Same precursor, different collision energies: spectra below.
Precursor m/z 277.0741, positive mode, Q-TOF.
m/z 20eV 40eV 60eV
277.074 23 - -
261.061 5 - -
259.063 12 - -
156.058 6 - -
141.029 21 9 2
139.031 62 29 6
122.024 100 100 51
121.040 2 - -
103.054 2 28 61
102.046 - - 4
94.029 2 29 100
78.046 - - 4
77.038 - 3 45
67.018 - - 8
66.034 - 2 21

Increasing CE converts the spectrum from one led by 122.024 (C6H4NO2+) to one led by 94.029 (C5H4NO+).
- Which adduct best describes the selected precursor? [M+H]+
- State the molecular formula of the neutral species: C14H13ClN2O2
- SMILES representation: C(Cc1ccc(Cl)cc1)NC(=O)c1cccnc1O
